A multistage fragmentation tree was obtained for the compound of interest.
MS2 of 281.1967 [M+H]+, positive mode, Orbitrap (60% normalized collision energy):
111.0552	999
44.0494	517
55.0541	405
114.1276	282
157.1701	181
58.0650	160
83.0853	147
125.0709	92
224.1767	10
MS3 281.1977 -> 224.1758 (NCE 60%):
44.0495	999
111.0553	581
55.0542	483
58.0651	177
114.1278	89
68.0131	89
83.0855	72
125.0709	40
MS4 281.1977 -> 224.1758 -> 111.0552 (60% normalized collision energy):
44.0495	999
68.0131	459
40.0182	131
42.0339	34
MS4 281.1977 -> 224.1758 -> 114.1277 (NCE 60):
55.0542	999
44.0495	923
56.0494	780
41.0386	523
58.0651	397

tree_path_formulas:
C14H25N4O2+ -(C2H3NO)-> C12H22N3O+ -(C7H15N)-> C5H7N2O+
C14H25N4O2+ -(C2H3NO)-> C12H22N3O+ -(C5H6N2O)-> C7H16N+
Determine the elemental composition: C14H24N4O2
Proposed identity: 2-(4-methyl-1,2,5-oxadiazol-3-yl)-1-[4-methyl-2-(2-methylpropyl)piperazin-1-yl]ethan-1-one
Canonical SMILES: C1(CC(C)C)CN(C)CCN1C(=O)Cc1nonc1C
